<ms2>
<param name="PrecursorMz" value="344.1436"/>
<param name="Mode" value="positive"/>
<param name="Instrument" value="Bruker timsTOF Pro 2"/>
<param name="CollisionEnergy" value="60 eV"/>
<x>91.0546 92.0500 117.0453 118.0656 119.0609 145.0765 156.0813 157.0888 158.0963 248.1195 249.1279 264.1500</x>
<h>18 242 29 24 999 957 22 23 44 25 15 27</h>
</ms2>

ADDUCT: [M+H]+
FORMULA: C18H21N3O2S
PRECURSOR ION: C18H22N3O2S+
GROUPS: sulfone; aniline nitrogen; benzene ring; pyridine; imidazole
SMILES: N(Cc1cn2cc(C)ccc2n1)c1cccc(CS(C)(=O)=O)c1C
